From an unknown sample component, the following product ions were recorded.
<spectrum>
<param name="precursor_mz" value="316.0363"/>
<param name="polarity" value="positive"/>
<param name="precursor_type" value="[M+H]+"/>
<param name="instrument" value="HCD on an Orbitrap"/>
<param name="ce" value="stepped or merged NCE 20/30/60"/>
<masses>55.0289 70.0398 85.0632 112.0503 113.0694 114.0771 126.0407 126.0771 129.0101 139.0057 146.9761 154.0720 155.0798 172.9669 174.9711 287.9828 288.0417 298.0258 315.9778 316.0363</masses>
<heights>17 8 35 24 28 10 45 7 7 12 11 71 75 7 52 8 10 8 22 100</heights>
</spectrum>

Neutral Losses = CO (carbon monoxide) to 288.0417
Formula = C11H11Cl2N5O2
Smiles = c1(NC(=O)COc2ccc(Cl)cc2Cl)nnn(CC)n1
